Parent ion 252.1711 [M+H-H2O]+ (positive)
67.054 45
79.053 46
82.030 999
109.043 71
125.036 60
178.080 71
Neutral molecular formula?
C13H23N3O3
Exercise: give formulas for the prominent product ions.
125.036 C5H5N2O2+; 82.030 C4H4NO+; 79.053 C6H7+
What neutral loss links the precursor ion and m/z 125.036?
C8H17N
Moieties:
alcohol; urea
Structure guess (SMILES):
CCCC(O)(CCC)CNC(=O)Nc1cc(C)no1
Instrument:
Bruker timsTOF Pro 2
Collision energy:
60 eV
Collision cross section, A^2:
163.1
